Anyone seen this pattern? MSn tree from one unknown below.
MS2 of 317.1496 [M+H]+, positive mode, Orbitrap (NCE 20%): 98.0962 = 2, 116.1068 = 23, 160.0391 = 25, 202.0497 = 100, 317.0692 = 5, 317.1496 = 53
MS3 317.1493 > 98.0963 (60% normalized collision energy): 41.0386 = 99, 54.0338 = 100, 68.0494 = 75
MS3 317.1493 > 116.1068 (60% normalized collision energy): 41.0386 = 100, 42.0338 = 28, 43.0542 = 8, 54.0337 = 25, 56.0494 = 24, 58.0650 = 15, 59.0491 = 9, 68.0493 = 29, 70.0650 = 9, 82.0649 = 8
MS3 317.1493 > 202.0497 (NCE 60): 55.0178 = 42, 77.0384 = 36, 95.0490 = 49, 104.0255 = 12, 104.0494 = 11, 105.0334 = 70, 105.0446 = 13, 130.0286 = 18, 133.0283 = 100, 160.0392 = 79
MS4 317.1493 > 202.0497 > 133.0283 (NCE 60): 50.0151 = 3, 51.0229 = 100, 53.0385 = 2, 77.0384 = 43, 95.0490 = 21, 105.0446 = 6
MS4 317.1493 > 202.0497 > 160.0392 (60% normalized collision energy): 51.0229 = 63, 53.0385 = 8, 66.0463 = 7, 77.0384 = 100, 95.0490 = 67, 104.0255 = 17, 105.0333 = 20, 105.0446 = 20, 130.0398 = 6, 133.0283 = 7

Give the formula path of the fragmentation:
C17H21N2O4+ -(C11H9NO4)-> C6H12N+
C17H21N2O4+ -(C11H7NO3)-> C6H14NO+
C17H21N2O4+ -(C6H13NO)-> C11H8NO3+ -(C3H3NO)-> C8H5O2+
C17H21N2O4+ -(C6H13NO)-> C11H8NO3+ -(C2H2O)-> C9H6NO2+
Q: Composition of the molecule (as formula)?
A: C17H20N2O4
Q: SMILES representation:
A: CC1CN(C(=O)CCN2C(=O)c3ccccc3C2=O)CC(C)O1
